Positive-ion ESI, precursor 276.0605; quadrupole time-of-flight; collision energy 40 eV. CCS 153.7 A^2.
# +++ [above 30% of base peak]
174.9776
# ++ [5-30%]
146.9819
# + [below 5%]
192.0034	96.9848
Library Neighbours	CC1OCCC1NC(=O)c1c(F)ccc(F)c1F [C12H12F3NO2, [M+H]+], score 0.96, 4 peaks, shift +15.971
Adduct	[M+H]+
Candidate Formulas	C8H13F3NO4P (-0.7 ppm), C12H12ClF2NO2 (+2.8 ppm), C8H10F5N3S (+6.1 ppm); 39 CHNOPSFCl formulas within 10 ppm
Formula	C12H12ClF2NO2
Smiles	O=C(NCC1CCCO1)c1cc(F)c(F)cc1Cl
